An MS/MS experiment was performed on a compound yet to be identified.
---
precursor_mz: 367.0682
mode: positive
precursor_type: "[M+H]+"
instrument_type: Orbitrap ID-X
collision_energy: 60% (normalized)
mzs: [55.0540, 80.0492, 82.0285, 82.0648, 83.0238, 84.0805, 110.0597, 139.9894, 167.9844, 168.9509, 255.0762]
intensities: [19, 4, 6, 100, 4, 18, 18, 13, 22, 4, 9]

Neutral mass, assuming [M+H]+: 367.0682 - 1.0073 = 366.0609 Da.
Neutral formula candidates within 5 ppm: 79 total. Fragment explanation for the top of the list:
C10H16ClN6O5P +0.3 ppm, 100%
C10H15F5N4OS2 +0.5 ppm, 100%
C13H17F2N2O4PS -1.5 ppm, 100%
C16H15ClN2O6 -2.6 ppm, 98%
Fragments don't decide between C16H15ClN2O6 and C10H16ClN6O5P here. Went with C16H15ClN2O6 (-2.6 ppm, RDBE 10).
Interpretation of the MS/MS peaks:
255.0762 C14H11N2O3+, loss of C2H5ClO3
167.9844 C7H3ClNO2+, loss of C9H13NO4
139.9894 C6H3ClNO+, loss of C10H13NO5
110.0597 C6H8NO+, loss of C10H8ClNO5
84.0805 C5H10N+, loss of C11H6ClNO6; tetrahydropyridinium (piperidine type)
82.0648 C5H8N+, loss of C11H8ClNO6
82.0285 C4H4NO+, loss of C12H12ClNO5
80.0492 C5H6N+, loss of C11H10ClNO6
55.0540 C4H7+, loss of C12H9ClN2O6
Final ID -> COC(=O)C1CCN2C(=O)N(c3cc4c(cc3Cl)OCO4)C(=O)C2C1 | C16H15ClN2O6
